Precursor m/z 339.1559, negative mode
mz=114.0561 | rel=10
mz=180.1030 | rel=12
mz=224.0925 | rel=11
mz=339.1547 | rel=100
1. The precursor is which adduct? [M-H]-
2. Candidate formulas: C16H24N2O6 (-0.8 ppm), C19H29ClOS (+1.2 ppm), C25H21F (+1.3 ppm); 23 CHNOPSFCl formulas within 5 ppm
3. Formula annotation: C16H24N2O6
4. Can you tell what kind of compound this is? Organic acids and derivatives > Carboxylic acids and derivatives > Amino acids, peptides, and analogues
5. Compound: Miridesap
6. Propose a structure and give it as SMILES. O=C(O)C1CCCN1C(=O)CCCCC(=O)N1CCCC1C(=O)O
7. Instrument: Orbitrap ID-X
8. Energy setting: 20% (normalized)
